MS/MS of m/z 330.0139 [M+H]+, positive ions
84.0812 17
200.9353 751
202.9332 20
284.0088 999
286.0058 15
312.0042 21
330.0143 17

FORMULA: C13H13BrFNO3
PRECURSOR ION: C13H14BrFNO3+
FRAGMENTS: 284.0088 C12H12BrFNO+; 200.9353 C7H3BrFO+
SMILES: O=C(NC1(C(=O)O)CCCC1)c1cc(F)ccc1Br
NAME: 1-(2-bromo-5-fluorobenzamido)cyclopentane-1-carboxylic acid
INSTRUMENT: Bruker timsTOF Pro 2
COLLISION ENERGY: 20 eV
CCS: 157.6
